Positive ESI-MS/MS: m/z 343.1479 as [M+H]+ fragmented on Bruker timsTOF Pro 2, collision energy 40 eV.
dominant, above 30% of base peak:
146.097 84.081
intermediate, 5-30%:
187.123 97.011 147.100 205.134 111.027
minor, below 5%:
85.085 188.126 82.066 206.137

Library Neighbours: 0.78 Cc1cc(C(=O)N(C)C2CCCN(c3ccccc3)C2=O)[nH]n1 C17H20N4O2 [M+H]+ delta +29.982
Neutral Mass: 342.1402
Candidate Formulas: C19H22N2O2S (+1.2 ppm), C10H23ClN6O5 (-3.6 ppm), C9H23FN8OS2 (-4.1 ppm), C15H18N8S (+9.1 ppm), C14H20F2N6S (-9.3 ppm); 65 CHNOPSFCl formulas within 10 ppm
Formula: C19H22N2O2S
Diagnostic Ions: 84.081 = tetrahydropyridinium (piperidine type)
Rdbe: 10
Smiles: CN(C(=O)CCc1ccsc1)C1CCCN(c2ccccc2)C1=O
